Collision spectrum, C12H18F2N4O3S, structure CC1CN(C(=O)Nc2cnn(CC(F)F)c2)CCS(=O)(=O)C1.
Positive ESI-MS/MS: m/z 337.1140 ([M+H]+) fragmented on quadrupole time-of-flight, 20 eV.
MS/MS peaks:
dominant: 164.074 [C6H14NO2S+]	190.054 [C7H12NO3S+]	337.114 [C12H19F2N4O3S+]
intermediate: 166.071	174.048 [C6H6F2N3O+]
minor: 110.060 [C6H8NO+]	136.007 [C3H6NO3S+]	197.129
